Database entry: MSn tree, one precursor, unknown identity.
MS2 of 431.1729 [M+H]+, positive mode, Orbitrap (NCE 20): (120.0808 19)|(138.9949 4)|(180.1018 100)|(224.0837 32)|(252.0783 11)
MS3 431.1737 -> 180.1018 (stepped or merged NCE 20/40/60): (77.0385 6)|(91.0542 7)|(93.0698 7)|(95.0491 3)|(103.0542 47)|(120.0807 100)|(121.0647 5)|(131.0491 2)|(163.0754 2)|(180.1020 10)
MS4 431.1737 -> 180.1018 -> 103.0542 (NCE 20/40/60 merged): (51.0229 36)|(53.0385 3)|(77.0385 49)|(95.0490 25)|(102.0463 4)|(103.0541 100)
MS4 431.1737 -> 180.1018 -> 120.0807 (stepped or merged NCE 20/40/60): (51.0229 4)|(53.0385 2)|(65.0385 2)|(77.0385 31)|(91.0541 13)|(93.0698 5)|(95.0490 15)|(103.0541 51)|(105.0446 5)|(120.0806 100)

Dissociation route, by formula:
C23H28ClN2O4+ -(C13H14ClNO2)-> C10H14NO2+ -(C2H7NO2)-> C8H7+
C23H28ClN2O4+ -(C13H14ClNO2)-> C10H14NO2+ -(C2H4O2)-> C8H10N+
FORMULA	C23H27ClN2O4
SMILES	COC(=O)C(Cc1ccccc1)NC(=O)C(CC(C)C)NC(=O)c1ccc(Cl)cc1
